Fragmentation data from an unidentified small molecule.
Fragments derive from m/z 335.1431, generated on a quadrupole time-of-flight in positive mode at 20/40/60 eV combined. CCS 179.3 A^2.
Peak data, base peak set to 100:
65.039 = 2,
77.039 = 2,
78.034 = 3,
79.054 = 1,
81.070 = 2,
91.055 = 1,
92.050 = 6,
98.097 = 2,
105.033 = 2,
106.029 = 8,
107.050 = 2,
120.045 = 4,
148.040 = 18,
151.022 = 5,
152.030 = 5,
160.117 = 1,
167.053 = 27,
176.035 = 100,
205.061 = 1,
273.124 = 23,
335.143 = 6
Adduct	[M+H]+
Formula	C17H22N2O3S
Smiles	CCSC1CCCCN(C(=O)c2ccc3c(c2)OCC(=O)N3)C1
Name	7-[3-(ethylsulfanyl)azepane-1-carbonyl]-3,4-dihydro-2H-1,4-benzoxazin-3-one
